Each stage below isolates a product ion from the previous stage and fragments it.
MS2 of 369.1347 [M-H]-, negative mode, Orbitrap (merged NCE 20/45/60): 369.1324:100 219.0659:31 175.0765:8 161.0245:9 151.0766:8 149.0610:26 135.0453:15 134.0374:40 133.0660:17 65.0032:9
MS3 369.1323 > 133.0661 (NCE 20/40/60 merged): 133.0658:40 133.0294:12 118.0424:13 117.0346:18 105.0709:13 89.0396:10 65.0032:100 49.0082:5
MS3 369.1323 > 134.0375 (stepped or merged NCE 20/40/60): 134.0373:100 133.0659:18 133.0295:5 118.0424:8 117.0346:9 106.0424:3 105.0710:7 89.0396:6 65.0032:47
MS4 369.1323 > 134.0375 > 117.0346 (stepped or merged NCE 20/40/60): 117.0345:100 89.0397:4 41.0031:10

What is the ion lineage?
C21H21O6- -(C12H12O5)-> C9H9O-
C21H21O6- -(C13H15O4)-> C8H6O2- -(HO)-> C8H5O-
{"formula": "C21H22O6", "class": "Flavonoids / Flavans", "smiles": "COc1cc(C2CC(=O)c3c(cc(O)c(CC=C(C)C)c3O)O2)ccc1O", "name": "5,7-dihydroxy-2-(4-hydroxy-3-methoxyphenyl)-6-(3-methylbut-2-enyl)-2,3-dihydrochromen-4-one"}
